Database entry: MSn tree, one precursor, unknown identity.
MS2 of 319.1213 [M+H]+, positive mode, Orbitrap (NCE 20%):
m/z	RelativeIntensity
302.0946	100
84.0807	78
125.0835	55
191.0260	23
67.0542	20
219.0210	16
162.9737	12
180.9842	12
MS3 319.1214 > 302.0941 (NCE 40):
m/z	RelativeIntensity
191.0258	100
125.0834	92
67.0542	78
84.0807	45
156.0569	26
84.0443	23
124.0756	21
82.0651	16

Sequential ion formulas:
C17H20ClN2O2+ -(H3N)-> C17H17ClNO2+
formula: C17H19ClN2O2
smiles: NC(CNC(=O)COc1ccc(Cl)c2ccccc12)C1CC1
